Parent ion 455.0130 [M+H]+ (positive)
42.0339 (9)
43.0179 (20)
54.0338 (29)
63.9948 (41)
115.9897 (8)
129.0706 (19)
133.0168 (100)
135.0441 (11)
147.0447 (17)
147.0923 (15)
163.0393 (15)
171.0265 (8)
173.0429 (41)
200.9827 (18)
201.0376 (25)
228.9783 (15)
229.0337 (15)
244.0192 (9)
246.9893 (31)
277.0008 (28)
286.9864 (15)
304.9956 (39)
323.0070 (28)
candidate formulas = C18H15ClN2O6S2 (-0.6 ppm), C14H12ClFN2O12 (-1.2 ppm), C11H6F4N8O6S (-2.2 ppm), C13H9ClFN10O2PS (+3.6 ppm), C12H11Cl2F2N8O3P (+4.5 ppm); 210 CHNOPSFCl formulas within 5 ppm
formula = C18H15ClN2O6S2
fragments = 246.9893 C12H7O2S2+, 133.0168 C4H6ClN2O+, 54.0338 C3H4N+
diagnostic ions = 135.0441 = methylenedioxybenzyl or methoxybenzoyl
class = Organoheterocyclic compounds / Benzodioxoles
name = Sitaxsentan
smiles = Cc1cc2c(cc1CC(=O)c1sccc1S(=O)(=O)Nc1onc(C)c1Cl)OCO2
instrument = Orbitrap ID-X, MSn scans merged into one pseudo-MS2
collision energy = stepped or merged NCE 15/20/40/60
